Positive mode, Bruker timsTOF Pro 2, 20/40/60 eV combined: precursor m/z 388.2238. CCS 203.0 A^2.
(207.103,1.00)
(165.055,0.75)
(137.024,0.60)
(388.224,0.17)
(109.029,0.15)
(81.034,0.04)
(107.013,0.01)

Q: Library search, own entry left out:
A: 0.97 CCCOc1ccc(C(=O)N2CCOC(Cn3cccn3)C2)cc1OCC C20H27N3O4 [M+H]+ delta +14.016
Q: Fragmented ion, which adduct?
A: [M+H]+
Q: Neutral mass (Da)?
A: 387.2158
Q: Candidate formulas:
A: C21H29N3O4 (+1.9 ppm), C17H35ClFNO5 (-5.8 ppm), C17H25N9O2 (+8.8 ppm), C15H34FN3O5S (-9.8 ppm); 56 CHNOPSFCl formulas within 10 ppm
Q: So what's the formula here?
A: C21H29N3O4
Q: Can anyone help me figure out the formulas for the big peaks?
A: 207.103 C12H15O3+, 165.055 C9H9O3+, 109.029 C6H5O2+
Q: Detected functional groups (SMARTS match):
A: amide; benzene ring; morpholine; pyrazole
Q: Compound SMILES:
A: CCCOc1ccc(C(=O)N2CCOC(Cn3cc(C)cn3)C2)cc1OCC
